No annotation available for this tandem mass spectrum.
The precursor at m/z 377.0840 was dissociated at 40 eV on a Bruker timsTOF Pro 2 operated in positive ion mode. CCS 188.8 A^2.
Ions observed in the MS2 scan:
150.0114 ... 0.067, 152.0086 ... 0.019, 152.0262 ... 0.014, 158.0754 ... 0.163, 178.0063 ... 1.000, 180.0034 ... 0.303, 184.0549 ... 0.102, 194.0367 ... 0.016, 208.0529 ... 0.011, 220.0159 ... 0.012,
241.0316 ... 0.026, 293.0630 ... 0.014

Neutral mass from [M+H]+: 377.0840 - 1.0073 = 376.0767 Da.
170 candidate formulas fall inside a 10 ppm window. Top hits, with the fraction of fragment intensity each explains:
C10H8F4N10O2 -0.2 ppm, 100%
C22H16O4S -0.5 ppm, 100%
C20H10F2N4O2 -1.2 ppm, 100%
C17H17ClN4O2S +1.7 ppm, 100%
C19H14F2O6 +2.3 ppm, 100%
In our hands C17H17ClN4O2S and C22H16O4S covered the product ions equally; we went with C17H17ClN4O2S (+1.7 ppm, RDBE 11).
MS2 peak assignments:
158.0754 C6H12N3S+, loss of C11H6ClNO2
150.0114 C6H4N3S+, loss of C11H14ClNO2
Substructures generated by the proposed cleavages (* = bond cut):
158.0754 *Nc1nnc(CCCC)s1
What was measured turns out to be CCCCc1nnc(NC(=O)c2c(-c3ccccc3Cl)noc2C)s1, i.e. C17H17ClN4O2S.
